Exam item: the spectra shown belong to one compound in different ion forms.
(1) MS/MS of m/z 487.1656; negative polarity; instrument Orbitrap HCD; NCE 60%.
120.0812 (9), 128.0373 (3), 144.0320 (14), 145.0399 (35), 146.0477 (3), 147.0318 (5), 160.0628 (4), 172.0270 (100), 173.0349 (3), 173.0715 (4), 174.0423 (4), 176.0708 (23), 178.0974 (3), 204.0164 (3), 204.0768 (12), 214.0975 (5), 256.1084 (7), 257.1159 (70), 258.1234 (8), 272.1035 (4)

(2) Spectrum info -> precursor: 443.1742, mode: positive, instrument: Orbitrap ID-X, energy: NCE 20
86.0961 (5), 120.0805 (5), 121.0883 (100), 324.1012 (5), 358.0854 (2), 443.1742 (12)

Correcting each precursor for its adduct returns 442.1674 from 487.1656 as [M+HCOO]-; 442.1669 from 443.1742 as [M+H]+.
Determine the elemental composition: C22H26N4O4S. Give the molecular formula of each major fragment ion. from the [M+HCOO]- precursor, 256.1084 C14H14N3O2-; 120.0812 C8H10N-. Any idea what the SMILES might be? Cc1ccc(N(C)S(=O)(=O)c2cc(-c3[nH]ncc3C(=O)N3CCCCC3)oc2C)cc1. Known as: N,2-DIMETHYL-N-(4-METHYLPHENYL)-5-[4-(PIPERIDINE-1-CARBONYL)-1H-PYRAZOL-5-YL]FURAN-3-SULFONAMIDE.
